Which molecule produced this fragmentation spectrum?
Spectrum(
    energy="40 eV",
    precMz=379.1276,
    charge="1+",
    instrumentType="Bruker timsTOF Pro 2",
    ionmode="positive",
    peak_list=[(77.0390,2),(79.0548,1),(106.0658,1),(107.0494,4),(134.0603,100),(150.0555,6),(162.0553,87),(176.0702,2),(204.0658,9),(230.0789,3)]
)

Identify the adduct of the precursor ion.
[M+H]+
The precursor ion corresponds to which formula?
C19H18F3N2O3+
Note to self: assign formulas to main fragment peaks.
204.0658 C11H10NO3+, 162.0553 C9H8NO2+, 134.0603 C8H8NO+
What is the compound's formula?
C19H17F3N2O3
How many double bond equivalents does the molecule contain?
11
Resolved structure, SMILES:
c1ccc2c(c1)N(CCC(=O)N(CC(F)F)c1ccc(F)cc1)C(=O)CO2
